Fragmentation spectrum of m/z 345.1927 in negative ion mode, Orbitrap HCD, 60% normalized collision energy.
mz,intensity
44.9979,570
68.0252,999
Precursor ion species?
[M+HCOO]-
Which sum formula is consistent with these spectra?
C17H24N4O
Peak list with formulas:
68.0252 C2H2N3-
Proposed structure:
CCCc1ccc(C(=O)NC(Cn2ccnn2)C(C)C)cc1
